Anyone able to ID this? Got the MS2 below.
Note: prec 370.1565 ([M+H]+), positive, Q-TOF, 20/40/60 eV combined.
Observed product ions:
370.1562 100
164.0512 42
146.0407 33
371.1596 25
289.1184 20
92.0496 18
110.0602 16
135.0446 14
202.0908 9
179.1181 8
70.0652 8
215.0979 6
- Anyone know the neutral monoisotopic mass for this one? 369.1489
- Identify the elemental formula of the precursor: C20H21FN3O3+
- Any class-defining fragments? 70.0652 = pyrrolinium (proline/pyrrolidine immonium)
- What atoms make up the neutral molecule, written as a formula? C20H20FN3O3
- Determine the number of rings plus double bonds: 12
- Write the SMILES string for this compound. O=C1CC(C(=O)N2CCC(OCc3ccccn3)C2)c2ccc(F)cc2N1
- Name: 7-fluoro-4-{3-[(pyridin-2-yl)methoxy]pyrrolidine-1-carbonyl}-1,2,3,4-tetrahydroquinolin-2-one
